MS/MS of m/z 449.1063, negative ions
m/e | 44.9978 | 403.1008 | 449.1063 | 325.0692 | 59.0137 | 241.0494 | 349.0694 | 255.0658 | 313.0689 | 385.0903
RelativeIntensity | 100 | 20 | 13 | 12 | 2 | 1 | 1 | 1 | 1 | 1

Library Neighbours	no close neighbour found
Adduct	[M+HCOO]-
Formula	C21H21FO5S
Precursor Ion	C22H22FO7S-
Groups	alcohol; benzene ring; thiophene; aryl fluoride
Smiles	OCC1OC(c2ccc(F)c(Cc3cc4ccccc4s3)c2)C(O)C(O)C1O
Name	Ipragliflozin
Instrument	Orbitrap ID-X, MSn scans merged into one pseudo-MS2
Collision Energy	stepped or merged NCE 15/20/40/60
